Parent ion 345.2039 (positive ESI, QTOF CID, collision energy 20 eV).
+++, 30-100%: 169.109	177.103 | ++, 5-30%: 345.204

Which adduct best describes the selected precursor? [M+H]+
Uncharged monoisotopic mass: 344.1961
Which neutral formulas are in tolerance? C11H30Cl2N8 (-1.2 ppm), C17H24N6O2 (+1.6 ppm), C21H28O4 (-6.2 ppm); 38 CHNOPSFCl formulas within 10 ppm
Q: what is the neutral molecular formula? C17H24N6O2
Which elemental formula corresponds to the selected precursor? C17H25N6O2+
Report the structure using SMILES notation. Cn1cnnc1C1CN(C(=O)Nc2ccc(C(C)(C)C)nc2)CCO1
